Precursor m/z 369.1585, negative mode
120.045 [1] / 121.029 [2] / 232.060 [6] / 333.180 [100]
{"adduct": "[M+Cl]-", "formula": "C18H26N2O4", "precursor_ion": "C18H26ClN2O4-", "smiles": "CCCN(CCC)C(=O)C(CCC(=O)O)NC(=O)c1ccccc1", "name": "proglumide", "instrument": "Orbitrap ID-X", "collision_energy": "NCE 20"}
